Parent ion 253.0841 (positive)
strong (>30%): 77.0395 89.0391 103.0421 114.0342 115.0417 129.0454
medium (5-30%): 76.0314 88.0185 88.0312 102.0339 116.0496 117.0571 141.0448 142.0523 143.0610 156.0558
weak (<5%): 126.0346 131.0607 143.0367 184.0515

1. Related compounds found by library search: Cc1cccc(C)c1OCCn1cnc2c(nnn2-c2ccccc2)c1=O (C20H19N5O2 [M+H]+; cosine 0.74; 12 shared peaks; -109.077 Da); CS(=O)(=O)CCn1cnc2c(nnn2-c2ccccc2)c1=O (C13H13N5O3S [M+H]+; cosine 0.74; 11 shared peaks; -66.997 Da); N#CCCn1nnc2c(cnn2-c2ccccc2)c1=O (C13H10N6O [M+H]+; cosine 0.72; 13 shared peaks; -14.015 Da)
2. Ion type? [M+H]+
3. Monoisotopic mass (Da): 252.0760
4. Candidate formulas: C11H21ClS2 (-2.0 ppm), C12H8N6O (+3.4 ppm), C11H18ClFOS (+6.9 ppm), C17H10F2 (+7.0 ppm); 26 CHNOPSFCl formulas within 10 ppm
5. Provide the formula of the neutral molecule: C12H8N6O
6. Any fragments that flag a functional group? 77.0395 = phenyl
7. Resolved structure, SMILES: n1cn(CC#N)c(=O)c2nnn(-c3ccccc3)c12
8. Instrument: Bruker timsTOF Pro 2
9. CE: 60 eV
10. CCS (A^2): 156.8
